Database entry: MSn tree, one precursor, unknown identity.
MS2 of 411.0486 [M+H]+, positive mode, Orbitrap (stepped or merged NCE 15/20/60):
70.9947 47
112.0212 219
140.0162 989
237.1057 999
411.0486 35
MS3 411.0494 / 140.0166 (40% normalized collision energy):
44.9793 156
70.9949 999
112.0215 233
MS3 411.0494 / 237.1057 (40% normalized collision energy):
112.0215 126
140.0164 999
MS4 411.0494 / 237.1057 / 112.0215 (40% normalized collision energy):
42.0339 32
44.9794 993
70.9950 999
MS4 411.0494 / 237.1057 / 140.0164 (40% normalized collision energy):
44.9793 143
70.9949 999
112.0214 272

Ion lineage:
C16H20BrN4O2S+, minus C10H14BrN3O gives C6H6NOS+
C16H20BrN4O2S+, minus C4H3BrN2O gives C12H17N2OS+, minus C7H11NO gives C5H6NS+
C16H20BrN4O2S+, minus C4H3BrN2O gives C12H17N2OS+, minus C6H11N gives C6H6NOS+
1. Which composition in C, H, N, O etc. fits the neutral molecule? C16H19BrN4O2S
2. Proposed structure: Cc1nc(C)c(C(=O)N2CCCC(COc3ncc(Br)cn3)C2)s1
